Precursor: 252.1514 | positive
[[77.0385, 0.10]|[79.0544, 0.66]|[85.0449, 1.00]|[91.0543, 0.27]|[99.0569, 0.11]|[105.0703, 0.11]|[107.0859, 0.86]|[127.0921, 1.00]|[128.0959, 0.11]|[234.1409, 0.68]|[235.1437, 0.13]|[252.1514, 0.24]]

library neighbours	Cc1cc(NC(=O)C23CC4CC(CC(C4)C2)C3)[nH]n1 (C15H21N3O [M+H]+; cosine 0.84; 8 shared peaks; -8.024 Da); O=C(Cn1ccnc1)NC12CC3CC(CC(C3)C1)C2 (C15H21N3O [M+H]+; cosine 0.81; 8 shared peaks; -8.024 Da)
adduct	[M+H]+
neutral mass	251.1434
formula	C13H18FN3O
fragments	127.0921 C8H12F+, 107.0859 C8H11+, 85.0449 C5H6F+
groups	amide; pyrazole
smiles	Cc1cc(NC(=O)C23CCC(F)(CC2)CC3)[nH]n1
name	4-fluoro-N-(3-methyl-1H-pyrazol-5-yl)bicyclo[2.2.2]octane-1-carboxamide
instrument	Bruker timsTOF Pro 2
collision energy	40 eV
ccs	161.9
